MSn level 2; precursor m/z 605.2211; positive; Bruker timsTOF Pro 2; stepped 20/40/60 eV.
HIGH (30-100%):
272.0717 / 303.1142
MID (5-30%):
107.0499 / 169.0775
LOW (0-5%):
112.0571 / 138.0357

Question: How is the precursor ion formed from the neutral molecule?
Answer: [2M+H]+
Question: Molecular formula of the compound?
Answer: C16H15FN2O3
Question: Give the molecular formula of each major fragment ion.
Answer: 303.1142 C16H16FN2O3+; 272.0717 C15H11FNO3+; 169.0775 C8H10FN2O+
Question: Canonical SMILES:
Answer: CNC(=O)c1cc(NC(=O)Cc2cccc(O)c2)ccc1F
